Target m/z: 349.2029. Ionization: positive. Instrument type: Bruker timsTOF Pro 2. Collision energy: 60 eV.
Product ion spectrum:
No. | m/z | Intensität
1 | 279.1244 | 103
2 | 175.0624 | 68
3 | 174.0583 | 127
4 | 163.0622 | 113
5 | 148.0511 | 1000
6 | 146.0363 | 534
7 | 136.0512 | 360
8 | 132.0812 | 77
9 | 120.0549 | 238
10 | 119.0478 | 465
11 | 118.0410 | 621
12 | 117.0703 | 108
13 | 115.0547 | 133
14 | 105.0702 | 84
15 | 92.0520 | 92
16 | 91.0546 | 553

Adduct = [M+H]+
Precursor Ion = C21H25N4O+
Fragments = 148.0511 C7H6N3O+, 146.0363 C7H4N3O+, 120.0549 C6H6N3+, 118.0410 C6H4N3+, 91.0546 C7H7+
Formula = C21H24N4O
Rdbe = 12
Smiles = CC(C)n1ncc2cc(C(=O)NCC3(c4ccccc4)CCC3)cnc21
